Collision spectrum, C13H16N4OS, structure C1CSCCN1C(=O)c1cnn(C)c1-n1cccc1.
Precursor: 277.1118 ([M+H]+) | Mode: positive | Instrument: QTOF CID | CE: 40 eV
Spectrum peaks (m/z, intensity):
Tall [30-100%]:
174.067
Medium [5-30%]:
119.061	92.050
Short [0-5%]:
159.043	146.072	105.045	104.050	103.042	93.045
CCS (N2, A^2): 158.9
